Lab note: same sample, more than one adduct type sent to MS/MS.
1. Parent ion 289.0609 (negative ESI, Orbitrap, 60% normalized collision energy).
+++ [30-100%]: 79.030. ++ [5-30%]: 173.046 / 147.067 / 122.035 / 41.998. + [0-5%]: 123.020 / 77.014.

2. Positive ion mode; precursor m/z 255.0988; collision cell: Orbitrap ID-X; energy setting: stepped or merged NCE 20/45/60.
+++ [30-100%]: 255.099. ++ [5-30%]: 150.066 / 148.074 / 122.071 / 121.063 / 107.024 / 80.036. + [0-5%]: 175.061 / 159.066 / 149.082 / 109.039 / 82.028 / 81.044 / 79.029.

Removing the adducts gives 254.0915 from 289.0609 as [M+Cl]-, 254.0915 from 255.0988 as [M+H]+.
1. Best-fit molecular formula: C12H10N6O
2. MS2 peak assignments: from the [M+H]+ precursor, 175.061 C8H7N4O+, 148.074 C7H8N4+, 107.024 C5H3N2O+, 81.044 C4H5N2+, 80.036 C4H4N2+
3. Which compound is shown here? N-{2-methyl-[1,2,4]triazolo[1,5-a]pyridin-6-yl}pyrimidine-5-carboxamide
4. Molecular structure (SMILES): c1ncc(C(=O)Nc2ccc3nc(C)nn3c2)cn1
